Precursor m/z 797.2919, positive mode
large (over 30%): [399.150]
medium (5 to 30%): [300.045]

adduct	[2M+H]+
neutral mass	398.1413
formula	C20H22N4O3S
instrument	Bruker timsTOF Pro 2
collision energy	40 eV
ccs	280.9
